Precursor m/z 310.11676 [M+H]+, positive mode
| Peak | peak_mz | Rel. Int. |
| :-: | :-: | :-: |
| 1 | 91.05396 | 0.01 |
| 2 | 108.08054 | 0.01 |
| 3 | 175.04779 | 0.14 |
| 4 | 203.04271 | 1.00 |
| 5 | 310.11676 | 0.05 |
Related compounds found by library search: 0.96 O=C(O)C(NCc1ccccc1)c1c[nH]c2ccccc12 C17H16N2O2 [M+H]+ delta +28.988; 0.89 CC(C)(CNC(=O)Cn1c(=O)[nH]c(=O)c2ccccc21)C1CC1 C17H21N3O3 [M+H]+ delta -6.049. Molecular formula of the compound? C15H14F3N3O. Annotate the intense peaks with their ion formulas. 203.04271 C8H6F3N2O+; 175.04779 C7H6F3N2+. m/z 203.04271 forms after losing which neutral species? C7H9N. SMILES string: O=C(CNc1ccc(C(F)(F)F)cn1)NCc1ccccc1. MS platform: Orbitrap ID-X. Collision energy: NCE 15.
